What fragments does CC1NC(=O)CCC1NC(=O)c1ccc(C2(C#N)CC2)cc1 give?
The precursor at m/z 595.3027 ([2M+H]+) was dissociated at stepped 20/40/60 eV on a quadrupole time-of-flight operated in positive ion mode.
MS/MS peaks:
{"MZ": [111.0926, 112.0765, 115.0555, 170.0608, 280.1449, 281.1302, 298.1556], "relInt": [3, 3, 3, 69, 11, 10, 100], "ion": ["C6H11N2+", "C6H10NO+", "C9H7+", "C11H8NO+", "C17H18N3O+", "C17H17N2O2+", "C17H20N3O2+"]}
CCS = 234.2
